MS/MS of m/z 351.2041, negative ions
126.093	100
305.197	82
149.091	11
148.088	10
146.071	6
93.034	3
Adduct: [M+HCOO]-
Formula: C16H26N4O2
Precursor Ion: C17H27N4O4-
Fragments: 305.197 C16H25N4O2-, 148.088 C8H10N3-, 146.071 C8H8N3-, 126.093 C7H12NO-, 93.034 C6H5O-
Smiles: Cn1cnnc1C1CC(O)C(CNC(=O)C2CCCCC2)C1
Instrument: Bruker timsTOF Pro 2
Collision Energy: 40 eV
Ccs: 184.8
